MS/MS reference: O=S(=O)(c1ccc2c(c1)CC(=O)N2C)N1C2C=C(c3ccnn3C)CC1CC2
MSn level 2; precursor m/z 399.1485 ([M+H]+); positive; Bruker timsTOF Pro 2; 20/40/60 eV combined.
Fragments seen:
+++ [> 30 %]: 399.1507
++ [5–30 %]: 146.0629	160.0881	161.1036	162.0559	162.1158	174.1036
Ion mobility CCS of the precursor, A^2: 201.6
